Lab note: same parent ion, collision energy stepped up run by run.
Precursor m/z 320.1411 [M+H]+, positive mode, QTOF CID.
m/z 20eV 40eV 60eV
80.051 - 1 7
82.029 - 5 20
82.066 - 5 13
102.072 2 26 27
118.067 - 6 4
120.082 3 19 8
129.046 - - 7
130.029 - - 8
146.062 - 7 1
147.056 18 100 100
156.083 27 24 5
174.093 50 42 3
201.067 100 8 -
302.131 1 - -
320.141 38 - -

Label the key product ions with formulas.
174.093 C8H13FNO2+, 156.083 C8H11FNO+, 120.082 C5H11FNO+, 102.072 C5H9FN+, 82.066 C5H8N+
So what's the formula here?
C16H18FN3O3
Structure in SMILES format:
O=C(CCn1cnc2ccccc2c1=O)N1CC(F)CC1CO
